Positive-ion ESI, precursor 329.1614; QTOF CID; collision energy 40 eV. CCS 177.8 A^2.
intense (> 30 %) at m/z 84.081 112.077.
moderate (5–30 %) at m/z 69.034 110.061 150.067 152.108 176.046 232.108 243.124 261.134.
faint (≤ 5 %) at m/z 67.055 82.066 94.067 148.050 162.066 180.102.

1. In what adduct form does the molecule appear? [M+H]+
2. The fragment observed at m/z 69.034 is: C4H5O+
3. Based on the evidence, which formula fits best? C17H20N4O3
4. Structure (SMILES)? Cc1noc2ncc(NC(=O)C3CCCN(C(=O)C4CC4)C3)cc12
